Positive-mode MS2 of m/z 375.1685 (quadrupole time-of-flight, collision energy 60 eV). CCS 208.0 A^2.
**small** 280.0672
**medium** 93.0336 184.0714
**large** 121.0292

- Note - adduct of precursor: [M+Na]+
- Candidate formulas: C21H24N2O3 (+1.7 ppm), C16H30FO5P (-6.3 ppm), C13H25FN4O6 (+9.8 ppm); 50 CHNOPSFCl formulas within 10 ppm
- What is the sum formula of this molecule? C21H24N2O3
- Compound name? N-[3-(cyclopropylcarbamoyl)phenyl]-4-(2-methylpropoxy)benzamide
- Inferred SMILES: CC(C)COc1ccc(C(=O)Nc2cccc(C(=O)NC3CC3)c2)cc1
